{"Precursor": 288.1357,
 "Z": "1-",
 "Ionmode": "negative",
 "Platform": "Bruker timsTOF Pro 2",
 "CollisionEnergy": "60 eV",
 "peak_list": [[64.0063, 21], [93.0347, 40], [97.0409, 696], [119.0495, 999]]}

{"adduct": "[M-H]-", "neutral_mass": "289.1426", "formula": "C15H19N3O3", "fragments": "119.0495 C8H7O-, 97.0409 C4H5N2O-, 93.0347 C6H5O-", "groups": "phenol, urea, benzene ring", "smiles": "Cc1cc(NC(=O)NC(C)CCc2ccc(O)cc2)on1"}
